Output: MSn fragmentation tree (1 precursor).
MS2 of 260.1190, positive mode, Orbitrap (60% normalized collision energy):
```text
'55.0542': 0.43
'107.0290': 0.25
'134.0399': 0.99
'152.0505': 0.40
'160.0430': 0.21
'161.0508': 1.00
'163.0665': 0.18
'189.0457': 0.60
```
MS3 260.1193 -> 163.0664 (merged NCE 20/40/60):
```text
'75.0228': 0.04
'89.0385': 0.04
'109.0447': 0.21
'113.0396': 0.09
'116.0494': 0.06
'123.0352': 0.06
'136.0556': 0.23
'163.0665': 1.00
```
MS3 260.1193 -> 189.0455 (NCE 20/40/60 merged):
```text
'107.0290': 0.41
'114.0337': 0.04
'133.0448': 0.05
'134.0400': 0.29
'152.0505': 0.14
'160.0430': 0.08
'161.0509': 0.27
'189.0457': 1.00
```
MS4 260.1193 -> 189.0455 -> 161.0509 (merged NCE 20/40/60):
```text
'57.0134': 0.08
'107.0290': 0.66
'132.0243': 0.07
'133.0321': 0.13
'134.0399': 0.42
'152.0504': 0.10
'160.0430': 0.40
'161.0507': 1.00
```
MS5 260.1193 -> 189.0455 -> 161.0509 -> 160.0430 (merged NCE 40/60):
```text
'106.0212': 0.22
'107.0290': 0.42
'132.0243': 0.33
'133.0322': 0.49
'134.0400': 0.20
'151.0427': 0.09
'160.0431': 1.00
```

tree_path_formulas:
C14H15FN3O+ -(C5H7NO)-> C9H8FN2+
C14H15FN3O+ -(C4H9N)-> C10H6FN2O+ -(CO)-> C9H6FN2+ -(H)-> C9H5FN2+
{"adduct": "[M+H]+", "formula": "C14H14FN3O", "smiles": "O=C(NCC1CC1)c1cc(-c2ccn[nH]2)ccc1F"}
